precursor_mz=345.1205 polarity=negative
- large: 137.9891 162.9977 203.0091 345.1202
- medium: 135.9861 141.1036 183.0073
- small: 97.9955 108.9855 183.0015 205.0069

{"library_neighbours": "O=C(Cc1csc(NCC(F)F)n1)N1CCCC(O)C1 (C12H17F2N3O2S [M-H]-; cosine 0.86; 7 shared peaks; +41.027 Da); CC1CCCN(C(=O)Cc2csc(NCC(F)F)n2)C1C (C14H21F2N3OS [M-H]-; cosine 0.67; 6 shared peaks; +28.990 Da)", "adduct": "[M-H]-", "formula": "C14H20F2N4O2S", "smiles": "CC(=O)NC1CCCN(C(=O)Cc2csc(NCC(F)F)n2)C1", "instrument": "Bruker timsTOF Pro 2", "collision_energy": "stepped 20/40/60 eV", "ccs": "182.5"}
